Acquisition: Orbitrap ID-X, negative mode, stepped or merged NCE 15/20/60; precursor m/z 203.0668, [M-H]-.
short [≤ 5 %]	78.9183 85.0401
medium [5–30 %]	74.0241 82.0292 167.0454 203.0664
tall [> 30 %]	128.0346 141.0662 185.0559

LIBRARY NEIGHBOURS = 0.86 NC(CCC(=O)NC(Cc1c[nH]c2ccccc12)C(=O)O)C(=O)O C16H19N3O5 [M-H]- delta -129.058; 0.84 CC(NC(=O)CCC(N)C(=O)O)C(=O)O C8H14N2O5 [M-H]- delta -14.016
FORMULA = C7H12N2O5
NEUTRAL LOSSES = H2O (water) to 185.0559; H4O2 (two waters) to 167.0454; C2H5NO2 (glycine) to 128.0346; C5H7NO3 (pyroglutamic acid) to 74.0241
CLASS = Organic acids and derivatives / Carboxylic acids and derivatives
NP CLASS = Amino acids and Peptides; Small peptides
SMILES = NC(CCC(=O)NCC(=O)O)C(=O)O
NAME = gamma-Glu-Gly
REPORTED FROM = Dietes robinsoniana, Dietes iridioides, Dietes bicolor and others
